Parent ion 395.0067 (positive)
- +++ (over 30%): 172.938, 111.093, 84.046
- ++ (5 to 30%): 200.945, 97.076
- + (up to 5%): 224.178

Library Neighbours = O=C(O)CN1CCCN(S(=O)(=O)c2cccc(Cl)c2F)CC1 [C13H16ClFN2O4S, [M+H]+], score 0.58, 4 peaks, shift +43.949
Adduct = [M+H]+
Formula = C13H16BrFN2O4S
Fragments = 111.093 C6H11N2+, 97.076 C5H9N2+
Smiles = O=C(O)CN1CCC(NS(=O)(=O)c2ccc(F)c(Br)c2)CC1
Instrument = Bruker timsTOF Pro 2
Collision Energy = 60 eV
Ccs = 185.1
